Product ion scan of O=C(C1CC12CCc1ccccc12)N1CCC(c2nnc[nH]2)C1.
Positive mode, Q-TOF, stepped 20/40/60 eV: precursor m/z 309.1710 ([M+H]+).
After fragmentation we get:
110.0721(28) "C5H8N3+" | 115.0553(9) "C9H7+" | 127.0552(13) "C10H7+" | 128.0629(61) "C10H8+" | 137.0831(9) "C6H9N4+" | 139.0985(100) "C6H11N4+" | 141.0711(3) "C11H9+" | 143.0863(29) "C11H11+" | 152.0628(12) "C12H8+" | 153.0708(27) "C12H9+" | 171.0811(37) "C12H11O+" | 309.1714(67) "C18H21N4O+"
CCS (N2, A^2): 173.3
